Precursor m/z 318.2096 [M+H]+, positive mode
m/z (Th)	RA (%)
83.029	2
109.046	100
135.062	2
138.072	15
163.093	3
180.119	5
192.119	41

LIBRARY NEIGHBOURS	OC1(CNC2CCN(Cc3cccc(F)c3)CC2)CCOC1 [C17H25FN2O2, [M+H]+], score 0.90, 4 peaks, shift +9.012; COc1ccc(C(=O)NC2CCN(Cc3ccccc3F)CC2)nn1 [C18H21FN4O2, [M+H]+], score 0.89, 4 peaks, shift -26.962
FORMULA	C17H24FN5
FRAGMENTS	192.119 C12H15FN+, 180.119 C11H15FN+, 163.093 C11H12F+, 138.072 C8H9FN+, 109.046 C7H6F+
DIAGNOSTIC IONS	109.046 = fluorobenzyl
SMILES	CC(C)(C)n1nnnc1CN(Cc1cccc(F)c1)C1CCC1
INSTRUMENT	Bruker timsTOF Pro 2
COLLISION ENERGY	40 eV
CCS	174.6
